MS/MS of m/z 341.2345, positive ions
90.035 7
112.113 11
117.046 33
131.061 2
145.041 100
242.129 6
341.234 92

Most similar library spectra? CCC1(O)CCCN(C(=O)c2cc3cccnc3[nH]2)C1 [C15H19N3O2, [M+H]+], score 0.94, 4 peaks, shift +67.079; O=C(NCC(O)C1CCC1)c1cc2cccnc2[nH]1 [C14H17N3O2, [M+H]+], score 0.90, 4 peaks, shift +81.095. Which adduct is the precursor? [M+H]+. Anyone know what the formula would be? C20H28N4O. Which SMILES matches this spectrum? CC1CCN(CC2CCCN(C(=O)c3cccc4[nH]ncc34)C2)CC1. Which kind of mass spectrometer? Bruker timsTOF Pro 2. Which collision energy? 20/40/60 eV combined. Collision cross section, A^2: 183.7.
